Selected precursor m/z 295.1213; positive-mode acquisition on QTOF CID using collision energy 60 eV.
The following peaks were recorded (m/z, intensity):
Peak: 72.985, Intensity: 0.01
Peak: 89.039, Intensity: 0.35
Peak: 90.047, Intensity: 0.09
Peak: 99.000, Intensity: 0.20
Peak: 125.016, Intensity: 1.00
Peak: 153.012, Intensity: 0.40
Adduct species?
[M+H]+
Monoisotopic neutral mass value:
294.1135
Which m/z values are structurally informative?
125.016 = chlorobenzyl
Based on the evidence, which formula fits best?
C15H19ClN2O2
Double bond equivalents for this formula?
7
Which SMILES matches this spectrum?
CC(=O)NCC1CCN(C(=O)c2ccc(C)cc2Cl)C1
Compound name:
N-{[1-(2-chloro-4-methylbenzoyl)pyrrolidin-3-yl]methyl}acetamide
